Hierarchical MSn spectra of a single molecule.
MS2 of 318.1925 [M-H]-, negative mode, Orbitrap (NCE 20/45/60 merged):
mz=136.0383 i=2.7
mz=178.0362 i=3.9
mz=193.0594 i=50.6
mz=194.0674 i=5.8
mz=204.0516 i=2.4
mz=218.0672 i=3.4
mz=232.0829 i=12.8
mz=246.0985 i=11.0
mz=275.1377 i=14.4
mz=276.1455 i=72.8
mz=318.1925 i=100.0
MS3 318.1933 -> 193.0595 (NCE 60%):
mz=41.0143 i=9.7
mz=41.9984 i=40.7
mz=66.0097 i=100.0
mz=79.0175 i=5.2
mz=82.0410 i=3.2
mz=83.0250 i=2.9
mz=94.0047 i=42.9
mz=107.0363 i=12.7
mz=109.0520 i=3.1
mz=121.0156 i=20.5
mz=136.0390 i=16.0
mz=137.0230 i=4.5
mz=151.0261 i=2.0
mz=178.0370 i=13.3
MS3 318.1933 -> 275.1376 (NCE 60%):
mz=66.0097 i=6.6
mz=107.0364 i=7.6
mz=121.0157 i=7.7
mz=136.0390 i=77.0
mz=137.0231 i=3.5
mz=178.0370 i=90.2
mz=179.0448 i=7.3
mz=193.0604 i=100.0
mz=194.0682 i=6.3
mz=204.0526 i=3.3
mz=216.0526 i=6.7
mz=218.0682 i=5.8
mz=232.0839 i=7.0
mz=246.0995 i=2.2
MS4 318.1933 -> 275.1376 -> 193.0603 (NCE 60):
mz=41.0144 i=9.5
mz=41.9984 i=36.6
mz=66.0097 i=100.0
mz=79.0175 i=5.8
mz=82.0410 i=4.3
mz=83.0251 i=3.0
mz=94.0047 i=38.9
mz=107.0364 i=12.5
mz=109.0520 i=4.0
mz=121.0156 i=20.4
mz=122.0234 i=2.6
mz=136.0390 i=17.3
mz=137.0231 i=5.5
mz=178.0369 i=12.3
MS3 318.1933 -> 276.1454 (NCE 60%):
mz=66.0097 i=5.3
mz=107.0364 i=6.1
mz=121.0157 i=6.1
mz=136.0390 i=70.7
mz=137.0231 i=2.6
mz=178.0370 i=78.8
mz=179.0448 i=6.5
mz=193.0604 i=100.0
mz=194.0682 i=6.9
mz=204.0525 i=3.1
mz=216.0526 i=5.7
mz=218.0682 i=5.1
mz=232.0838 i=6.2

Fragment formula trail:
C16H24N5O2- -(C9H17)-> C7H7N5O2-
C16H24N5O2- -(C3H7)-> C13H17N5O2- -(C6H10)-> C7H7N5O2-
C16H24N5O2- -(C3H6)-> C13H18N5O2-
Q: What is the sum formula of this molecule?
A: C16H25N5O2
Q: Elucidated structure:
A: CC(C)n1c(NC2CCCCC2)nc2c1c(=O)n(C)c(=O)n2C
Q: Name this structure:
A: 8-(cyclohexylamino)-7-isopropyl-1,3-dimethyl-3,7-dihydro-1H-purine-2,6-dione
